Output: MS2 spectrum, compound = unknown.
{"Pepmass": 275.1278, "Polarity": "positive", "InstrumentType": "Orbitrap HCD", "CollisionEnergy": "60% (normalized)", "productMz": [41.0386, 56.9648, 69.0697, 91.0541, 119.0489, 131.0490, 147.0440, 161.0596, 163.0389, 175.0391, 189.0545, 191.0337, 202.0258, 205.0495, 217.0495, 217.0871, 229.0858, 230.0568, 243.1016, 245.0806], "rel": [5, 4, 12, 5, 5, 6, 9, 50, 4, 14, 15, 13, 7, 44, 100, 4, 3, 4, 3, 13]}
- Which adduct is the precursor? [M+H]+
- Mass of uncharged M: 274.1205
- Assign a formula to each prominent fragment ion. 245.0806 C14H13O4+; 217.0495 C12H9O4+; 205.0495 C11H9O4+; 191.0337 C10H7O4+; 189.0545 C11H9O3+; 175.0391 C10H7O3+; 161.0596 C10H9O2+; 69.0697 C5H9+
- Can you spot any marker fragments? 69.0697 = prenyl cation
- Molecular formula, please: C16H18O4
- SMILES: COc1cc2oc(=O)ccc2c(OC)c1CC=C(C)C
- Name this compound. Toddaculin
- Where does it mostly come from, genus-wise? Toddalia
